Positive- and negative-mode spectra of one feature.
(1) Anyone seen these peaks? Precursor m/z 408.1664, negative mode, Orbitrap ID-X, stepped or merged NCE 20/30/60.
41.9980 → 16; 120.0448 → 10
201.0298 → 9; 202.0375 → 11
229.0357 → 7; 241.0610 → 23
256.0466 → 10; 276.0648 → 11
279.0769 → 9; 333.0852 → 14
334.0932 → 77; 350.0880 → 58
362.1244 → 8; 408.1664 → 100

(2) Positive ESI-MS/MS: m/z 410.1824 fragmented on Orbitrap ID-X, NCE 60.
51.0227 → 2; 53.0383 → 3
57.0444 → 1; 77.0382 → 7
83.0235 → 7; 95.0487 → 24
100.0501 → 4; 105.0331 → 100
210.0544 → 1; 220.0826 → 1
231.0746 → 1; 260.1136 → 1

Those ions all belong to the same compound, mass 409.1737 from 408.1664 as [M-H]-; 409.1751 from 410.1824 as [M+H]+.
Q: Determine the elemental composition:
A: C21H23N5O4
Q: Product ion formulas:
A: from the [M+H]+ precursor, 105.0331 C7H5O+; 77.0382 C6H5+
Q: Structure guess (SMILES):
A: CCOc1cc(Nc2nc(=O)[nH]nc2C)c(OCC)cc1NC(=O)c1ccccc1
